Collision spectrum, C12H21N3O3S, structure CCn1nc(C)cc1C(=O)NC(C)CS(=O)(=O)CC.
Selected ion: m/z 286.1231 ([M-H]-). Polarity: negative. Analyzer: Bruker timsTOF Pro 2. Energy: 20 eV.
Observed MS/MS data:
93.0022;100  107.0177;23  286.1237;14  78.9865;10  63.9634;8  152.0818;6
